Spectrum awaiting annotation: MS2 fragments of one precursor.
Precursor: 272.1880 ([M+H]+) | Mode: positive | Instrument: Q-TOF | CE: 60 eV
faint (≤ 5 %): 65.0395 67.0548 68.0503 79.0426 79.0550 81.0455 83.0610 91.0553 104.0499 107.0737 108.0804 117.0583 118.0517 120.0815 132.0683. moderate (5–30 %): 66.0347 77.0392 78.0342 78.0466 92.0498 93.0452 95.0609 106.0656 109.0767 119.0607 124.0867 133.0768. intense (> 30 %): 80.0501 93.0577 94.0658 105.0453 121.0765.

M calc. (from [M+H]+): 272.1880 - 1.0073 = 271.1807 Da
Against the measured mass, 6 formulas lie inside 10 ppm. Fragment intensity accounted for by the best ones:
C12H22FN5O -0.4 ppm, 76%
C15H21N5 +3.8 ppm, 100%
C12H25N5S -8.6 ppm, 75%
Fragment-based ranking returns C15H21N5; error = +3.8 ppm, RDBE = 8.
So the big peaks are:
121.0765 C7H9N2+, loss of C8H13N3
105.0453 C6H5N2+, loss of C9H17N3
93.0577 C6H7N+, loss of C9H15N4
93.0452 C5H5N2+, loss of C10H17N3
80.0501 C5H6N+, loss of C10H16N4
Fragment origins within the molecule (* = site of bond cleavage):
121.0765 *c1c(C2CCC2)cnn1*
105.0453 *c1cc(C)nc(C)n1
Annotation: Cc1cc(NCc2c(C3CCC3)cnn2C)nc(C)n1, C15H21N5
